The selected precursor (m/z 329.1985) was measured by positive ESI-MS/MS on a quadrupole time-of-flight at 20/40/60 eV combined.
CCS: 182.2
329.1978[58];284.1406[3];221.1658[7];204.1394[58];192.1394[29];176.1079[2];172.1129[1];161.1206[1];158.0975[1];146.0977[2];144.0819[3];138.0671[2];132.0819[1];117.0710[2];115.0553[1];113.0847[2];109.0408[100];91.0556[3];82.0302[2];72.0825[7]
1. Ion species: [M+H]+
2. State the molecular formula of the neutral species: C18H24N4O2
3. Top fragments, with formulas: 221.1658 C13H21N2O+; 204.1394 C13H18NO+; 192.1394 C12H18NO+; 109.0408 C5H5N2O+; 72.0825 C4H10N+
4. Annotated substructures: amide, tertiary amine, benzene ring, morpholine, pyrazole
5. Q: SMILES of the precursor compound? CCN1CCOC(CNC(=O)c2cn[nH]c2C)C1c1ccccc1
